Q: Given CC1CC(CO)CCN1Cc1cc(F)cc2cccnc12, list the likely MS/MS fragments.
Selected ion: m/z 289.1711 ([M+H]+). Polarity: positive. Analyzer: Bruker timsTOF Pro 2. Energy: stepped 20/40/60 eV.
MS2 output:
strong (>30%): 160.0569 [C10H7FN+] 289.1719 [C17H22FN2O+]
medium (5-30%): 133.0455 134.0417 140.0501 159.0487 [C10H6FN+]
CCS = 164.2
